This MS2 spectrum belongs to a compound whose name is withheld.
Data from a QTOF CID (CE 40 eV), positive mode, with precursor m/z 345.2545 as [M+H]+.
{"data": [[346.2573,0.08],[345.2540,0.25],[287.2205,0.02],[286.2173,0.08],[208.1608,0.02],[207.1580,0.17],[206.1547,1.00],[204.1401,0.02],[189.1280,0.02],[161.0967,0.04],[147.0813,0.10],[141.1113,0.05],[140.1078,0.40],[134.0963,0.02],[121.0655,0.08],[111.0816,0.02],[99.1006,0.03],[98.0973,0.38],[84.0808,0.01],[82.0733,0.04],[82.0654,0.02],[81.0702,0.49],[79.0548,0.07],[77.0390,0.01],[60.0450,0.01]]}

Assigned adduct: [M+H]+. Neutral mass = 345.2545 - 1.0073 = 344.2472 Da.
There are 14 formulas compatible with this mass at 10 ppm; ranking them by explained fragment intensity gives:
C21H32N2O2 +2.5 ppm, 87%
C14H29FN8O +6.9 ppm, 82%
C16H33ClN6 +4.9 ppm, 73%
Formula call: C21H32N2O2 | +2.5 ppm | RDBE 7
Product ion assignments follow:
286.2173 C19H28NO+, loss of C2H5NO
206.1547 C13H20NO+, loss of C8H13NO
161.0967 C11H13O+, loss of C10H20N2O
147.0813 C10H11O+, loss of C11H22N2O
140.1078 C8H14NO+, loss of C13H19NO
121.0655 C8H9O+, loss of C13H24N2O
98.0973 C6H12N+, loss of C15H21NO2
81.0702 C6H9+, loss of C15H24N2O2
79.0548 C6H7+, loss of C15H26N2O2
These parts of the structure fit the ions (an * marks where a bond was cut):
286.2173 *C1CCC(N2CCC(Cc3cccc(OC)c3)CC2)CC1
206.1547 *N1CCC(Cc2cccc(OC)c2)CC1
140.1078 *C1CCC(NC(C)=O)CC1
121.0655 *Cc1cccc(OC)c1
The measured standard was N-(4-{4-[(3-methoxyphenyl)methyl]piperidin-1-yl}cyclohexyl)acetamide (C21H32N2O2), SMILES COc1cccc(CC2CCN(C3CCC(NC(C)=O)CC3)CC2)c1.
